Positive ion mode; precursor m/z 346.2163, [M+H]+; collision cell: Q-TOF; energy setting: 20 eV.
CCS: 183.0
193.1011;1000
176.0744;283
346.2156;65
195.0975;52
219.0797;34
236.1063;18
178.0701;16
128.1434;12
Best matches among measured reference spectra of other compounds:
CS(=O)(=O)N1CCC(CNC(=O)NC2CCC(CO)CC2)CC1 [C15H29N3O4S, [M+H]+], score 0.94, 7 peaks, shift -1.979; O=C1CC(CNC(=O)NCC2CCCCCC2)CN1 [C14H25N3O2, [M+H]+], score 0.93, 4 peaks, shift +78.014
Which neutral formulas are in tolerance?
C16H28F5NO (-0.2 ppm), C16H31N3O3S (+1.2 ppm), C21H28FNO2 (-4.0 ppm), C16H28FN3O4 (+7.6 ppm); 23 CHNOPSFCl formulas within 10 ppm
Neutral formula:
C16H31N3O3S
What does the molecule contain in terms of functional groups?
sulfonamide, urea, piperidine, long alkyl chain
Suggested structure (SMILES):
CC1CN(S(C)(=O)=O)CCC1NC(=O)NC1CCCCCCC1
